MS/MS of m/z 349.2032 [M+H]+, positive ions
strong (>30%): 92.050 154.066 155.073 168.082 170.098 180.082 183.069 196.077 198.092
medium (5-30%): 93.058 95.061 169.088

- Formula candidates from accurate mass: C21H24N4O (+2.6 ppm), C20H29ClN2O (-2.6 ppm), C13H28F4N4S (-3.3 ppm), C11H22F2N10O (+3.8 ppm), C13H28N6O3S (+4.5 ppm); 32 CHNOPSFCl formulas within 10 ppm
- Elemental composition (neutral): C21H24N4O
- Annotated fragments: 198.092 C13H12NO+; 196.077 C13H10NO+; 180.082 C13H10N+; 170.098 C12H12N+; 168.082 C12H10N+; 154.066 C11H8N+; 95.061 C5H7N2+; 92.050 C6H6N+
- Give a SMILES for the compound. Cn1cc(C2CCCN2Cc2cccc(OCc3ccccn3)c2)cn1
- Which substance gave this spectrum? 2-[(3-{[2-(1-methyl-1H-pyrazol-4-yl)pyrrolidin-1-yl]methyl}phenoxy)methyl]pyridine
- Instrument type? Bruker timsTOF Pro 2
- Which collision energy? 60 eV
- Collision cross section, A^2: 180.6
